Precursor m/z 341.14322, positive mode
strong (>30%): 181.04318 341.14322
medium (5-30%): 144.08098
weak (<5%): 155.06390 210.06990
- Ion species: [M+H]+
- Formula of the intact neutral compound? C18H20N4OS
- Formula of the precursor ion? C18H21N4OS+
- Chemical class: Organoheterocyclic compounds > Indoles and derivatives > Indoles
- Structure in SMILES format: Cc1nc(NC2CC2)sc1C(=O)NCCc1c[nH]c2ccccc12
- MS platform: Orbitrap ID-X
- Collision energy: NCE 20
